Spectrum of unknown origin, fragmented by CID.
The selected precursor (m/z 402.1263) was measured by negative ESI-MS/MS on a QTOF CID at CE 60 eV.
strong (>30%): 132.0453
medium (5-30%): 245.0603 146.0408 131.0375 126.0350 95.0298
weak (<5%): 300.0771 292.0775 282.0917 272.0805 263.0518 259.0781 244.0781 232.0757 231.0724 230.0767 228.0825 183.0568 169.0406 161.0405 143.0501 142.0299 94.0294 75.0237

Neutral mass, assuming [M-H]-: 402.1263 + 1.0073 = 403.1336 Da.
Note: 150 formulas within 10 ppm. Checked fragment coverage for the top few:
C16H18FN9OS -0.8 ppm, 100%
C23H18FN3O3 +0.9 ppm, 100%
C18H21F4N3OS -1.4 ppm, 100%
Coverage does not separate C23H18FN3O3 from C16H18FN9OS; the formula is C23H18FN3O3 (+0.9 ppm, RDBE 16).
Fragment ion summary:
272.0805 C17H10N3O-, loss of C6H7FO2
146.0408 C9H5FN-, loss of C14H12N2O3
132.0453 C8H6NO-, loss of C15H11FN2O2
131.0375 C8H5NO-, loss of C15H12FN2O2
95.0298 C6H4F-, loss of C17H13N3O3
Cleavage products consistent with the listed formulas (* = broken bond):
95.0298 *c1ccccc1F
Identified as 4-(2-fluorophenyl)-5-[(furan-2-yl)methyl]-3-(2-hydroxy-5-methylphenyl)-1H,4H,5H,6H-pyrrolo[3,4-c]pyrazol-6-one (C23H18FN3O3); SMILES: Cc1ccc(O)c(-c2n[nH]c3c2C(c2ccccc2F)N(Cc2ccco2)C3=O)c1
